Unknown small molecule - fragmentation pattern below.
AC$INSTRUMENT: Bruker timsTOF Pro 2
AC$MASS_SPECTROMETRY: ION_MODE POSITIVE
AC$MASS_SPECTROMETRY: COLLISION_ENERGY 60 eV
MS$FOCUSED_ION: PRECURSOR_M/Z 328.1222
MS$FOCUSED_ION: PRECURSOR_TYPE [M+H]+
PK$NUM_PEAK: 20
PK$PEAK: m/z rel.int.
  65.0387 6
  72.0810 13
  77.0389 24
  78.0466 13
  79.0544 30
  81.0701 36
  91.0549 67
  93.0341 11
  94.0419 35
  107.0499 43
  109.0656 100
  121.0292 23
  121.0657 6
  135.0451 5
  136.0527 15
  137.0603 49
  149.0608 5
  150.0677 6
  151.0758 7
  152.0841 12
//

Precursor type [M+H]+; M(neutral) = 328.1222 - 1.0073 = 327.1149 Da.
Note: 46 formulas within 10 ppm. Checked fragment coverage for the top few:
C16H17N5OS -1.4 ppm, 100%
C13H15F2N5O3 +1.9 ppm, 100%
C17H23Cl2NO -2.3 ppm, 100%
C15H21NO5S +2.7 ppm, 100%
Equal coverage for C15H21NO5S and C16H17N5OS in the MS/MS; the formula we report is C15H21NO5S (+2.7 ppm, RDBE 6).
Product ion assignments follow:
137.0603 C8H9O2+, loss of C7H13NO3S
109.0656 C7H9O+, loss of C8H13NO4S
107.0499 C7H7O+, loss of C8H15NO4S
94.0419 C6H6O+, loss of C9H16NO4S
91.0549 C7H7+, loss of C8H15NO5S
Thus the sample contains N-cyclopropyl-2-(4,5-dimethoxy-2-methylbenzenesulfonyl)-N-methylacetamide (C15H21NO5S), drawn as COc1cc(C)c(S(=O)(=O)CC(=O)N(C)C2CC2)cc1OC.
